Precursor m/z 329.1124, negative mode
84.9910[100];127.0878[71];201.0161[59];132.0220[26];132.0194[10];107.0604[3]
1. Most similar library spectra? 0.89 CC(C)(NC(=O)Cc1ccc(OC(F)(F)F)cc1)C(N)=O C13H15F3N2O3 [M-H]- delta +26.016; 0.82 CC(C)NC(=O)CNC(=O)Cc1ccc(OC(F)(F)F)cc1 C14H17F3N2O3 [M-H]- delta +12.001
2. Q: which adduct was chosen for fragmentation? [M-H]-
3. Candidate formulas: C15H17F3N2O3 (+1.7 ppm), C9H22N4O7S (-3.8 ppm), C9H18F3N6O2P (+4.8 ppm), C21H15FN2O (+8.6 ppm); 65 CHNOPSFCl formulas within 10 ppm
4. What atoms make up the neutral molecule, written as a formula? C15H17F3N2O3
5. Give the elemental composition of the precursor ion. C15H16F3N2O3-
6. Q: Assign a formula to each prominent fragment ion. 132.0220 C8H4O2-, 127.0878 C6H11N2O-, 84.9910 CF3O-
7. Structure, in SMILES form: c1cc(CC(=O)N(C)CC(=O)NC2CC2)ccc1OC(F)(F)F
8. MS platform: Bruker timsTOF Pro 2
9. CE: 40 eV
10. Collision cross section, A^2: 176.2
